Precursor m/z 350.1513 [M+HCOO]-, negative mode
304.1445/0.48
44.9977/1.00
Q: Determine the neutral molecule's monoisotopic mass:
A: 305.1528
Q: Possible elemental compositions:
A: C19H19N3O (+0.9 ppm), C11H20F5N3O (+1.5 ppm), C16H20FN3O2 (-2.8 ppm), C8H22ClF2N7O (-3.8 ppm); 10 CHNOPSFCl formulas within 5 ppm
Q: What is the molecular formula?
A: C19H19N3O
Q: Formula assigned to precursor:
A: C20H20N3O3-
Q: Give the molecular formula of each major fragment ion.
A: 304.1445 C19H18N3O-
Q: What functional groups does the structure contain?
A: amide, benzene ring, imidazole
Q: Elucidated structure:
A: c1(-n2ccnc2)ccc(CNC(=O)c2cc(C)ccc2C)cc1
Q: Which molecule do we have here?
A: N-{[4-(1H-IMIDAZOL-1-YL)PHENYL]METHYL}-2,5-DIMETHYLBENZAMIDE
Q: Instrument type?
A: Orbitrap ID-X
Q: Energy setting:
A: 15% (normalized)
